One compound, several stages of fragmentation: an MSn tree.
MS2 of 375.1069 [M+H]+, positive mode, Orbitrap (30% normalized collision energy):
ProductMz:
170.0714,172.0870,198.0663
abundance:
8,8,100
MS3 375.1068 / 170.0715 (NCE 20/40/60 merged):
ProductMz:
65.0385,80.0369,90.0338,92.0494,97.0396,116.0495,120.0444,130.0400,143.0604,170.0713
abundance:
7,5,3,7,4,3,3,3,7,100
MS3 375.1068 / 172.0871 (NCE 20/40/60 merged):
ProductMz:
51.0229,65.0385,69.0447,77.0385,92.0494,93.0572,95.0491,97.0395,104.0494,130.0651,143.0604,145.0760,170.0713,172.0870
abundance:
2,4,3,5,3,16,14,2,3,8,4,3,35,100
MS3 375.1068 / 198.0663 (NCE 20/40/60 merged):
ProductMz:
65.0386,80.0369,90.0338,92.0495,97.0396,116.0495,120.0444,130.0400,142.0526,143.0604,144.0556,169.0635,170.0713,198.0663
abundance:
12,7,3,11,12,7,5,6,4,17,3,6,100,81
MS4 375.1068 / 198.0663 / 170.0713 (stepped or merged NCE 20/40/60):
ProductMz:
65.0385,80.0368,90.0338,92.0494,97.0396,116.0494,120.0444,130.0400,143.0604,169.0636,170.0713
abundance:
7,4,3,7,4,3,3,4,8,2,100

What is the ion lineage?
C18H14F3N4O2+, minus C8H6F3NO2 gives C10H8N3+
C18H14F3N4O2+, minus C8H4F3NO2 gives C10H10N3+
C18H14F3N4O2+, minus C7H6F3NO gives C11H8N3O+, minus CO gives C10H8N3+
Give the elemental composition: C18H13F3N4O2. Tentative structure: c1(NC(=O)c2cccc(Nc3ncccn3)c2)ccc(OC(F)F)cc1F.
